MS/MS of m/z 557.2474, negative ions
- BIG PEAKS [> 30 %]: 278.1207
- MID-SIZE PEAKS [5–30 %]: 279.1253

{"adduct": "[2M-H]-", "neutral_mass": "279.1271", "formula": "C15H18FNO3", "precursor_ion": "C30H35F2N2O6-", "instrument": "Bruker timsTOF Pro 2", "collision_energy": "20 eV", "ccs": "230.9"}
